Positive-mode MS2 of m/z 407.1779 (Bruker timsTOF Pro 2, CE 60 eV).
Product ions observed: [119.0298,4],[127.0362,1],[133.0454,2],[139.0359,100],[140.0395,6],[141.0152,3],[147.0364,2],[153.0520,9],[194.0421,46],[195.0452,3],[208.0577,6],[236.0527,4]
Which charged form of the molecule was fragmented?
[M+H]+
Enter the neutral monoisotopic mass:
406.1704
Major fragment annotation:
236.0527 C12H8F2NO2+, 208.0577 C11H8F2NO+, 194.0421 C10H6F2NO+
Molecular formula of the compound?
C21H24F2N2O4
What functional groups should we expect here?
amide; benzene ring; morpholine; aryl fluoride
Write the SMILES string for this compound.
CC1CN(C(=O)CCc2ncc(-c3ccc(F)cc3F)o2)CC2(CCOCC2)O1
